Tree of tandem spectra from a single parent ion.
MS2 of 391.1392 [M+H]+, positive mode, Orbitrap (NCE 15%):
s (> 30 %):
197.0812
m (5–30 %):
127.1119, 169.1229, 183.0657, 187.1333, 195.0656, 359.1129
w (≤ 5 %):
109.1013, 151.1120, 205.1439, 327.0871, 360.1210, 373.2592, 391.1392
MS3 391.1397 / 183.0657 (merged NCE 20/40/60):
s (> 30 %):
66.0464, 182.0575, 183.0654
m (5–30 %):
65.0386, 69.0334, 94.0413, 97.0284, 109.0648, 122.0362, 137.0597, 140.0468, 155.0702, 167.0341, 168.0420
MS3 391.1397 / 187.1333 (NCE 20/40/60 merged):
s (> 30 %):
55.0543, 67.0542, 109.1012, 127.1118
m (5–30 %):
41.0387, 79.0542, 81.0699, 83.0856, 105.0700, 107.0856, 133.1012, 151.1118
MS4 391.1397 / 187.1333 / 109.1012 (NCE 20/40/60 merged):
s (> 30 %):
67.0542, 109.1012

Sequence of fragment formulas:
C20H23O8+, minus C11H12O4 gives C9H11O4+
FORMULA: C20H22O8
CLASS: Isoflavanquinones
NP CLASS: Shikimates and Phenylpropanoids; Lignans
NAME: Abruquinone b
SMILES: COC1=C(OC)C(=O)C(C2COc3c(cc(OC)c(OC)c3OC)C2)=CC1=O
